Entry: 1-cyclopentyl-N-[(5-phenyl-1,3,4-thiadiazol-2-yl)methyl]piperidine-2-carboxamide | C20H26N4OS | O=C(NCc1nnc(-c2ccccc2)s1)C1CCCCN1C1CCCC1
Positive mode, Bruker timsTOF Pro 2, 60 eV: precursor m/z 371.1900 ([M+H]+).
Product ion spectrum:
84.082 (100)
152.144 (51)
163.033 (4)
121.012 (3)
CCS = 192.2
